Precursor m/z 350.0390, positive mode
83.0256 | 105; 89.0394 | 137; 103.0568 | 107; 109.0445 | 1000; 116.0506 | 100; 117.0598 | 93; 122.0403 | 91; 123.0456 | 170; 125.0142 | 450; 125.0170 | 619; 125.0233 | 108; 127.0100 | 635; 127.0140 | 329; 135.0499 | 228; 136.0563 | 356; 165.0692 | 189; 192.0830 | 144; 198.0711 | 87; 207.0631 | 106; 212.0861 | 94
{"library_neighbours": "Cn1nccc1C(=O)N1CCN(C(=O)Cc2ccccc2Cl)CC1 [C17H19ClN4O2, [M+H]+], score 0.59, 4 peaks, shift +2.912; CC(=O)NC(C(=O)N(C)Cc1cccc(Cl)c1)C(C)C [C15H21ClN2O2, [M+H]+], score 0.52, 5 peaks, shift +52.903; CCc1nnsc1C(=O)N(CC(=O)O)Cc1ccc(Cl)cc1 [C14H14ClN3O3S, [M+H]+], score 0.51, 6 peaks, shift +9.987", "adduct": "[M+Na]+", "formula": "C15H15ClFNO2S", "fragments": "212.0861 C14H11FN+; 136.0563 C8H7FN+; 125.0233 C7H4NNa+; 125.0142 C7H6Cl+; 109.0445 C7H6F+", "smiles": "CS(=O)(=O)Cc1cc(F)ccc1NCc1ccccc1Cl", "name": "N-[(2-chlorophenyl)methyl]-4-fluoro-2-(methanesulfonylmethyl)aniline", "instrument": "Bruker timsTOF Pro 2", "collision_energy": "60 eV", "ccs": "172.8"}
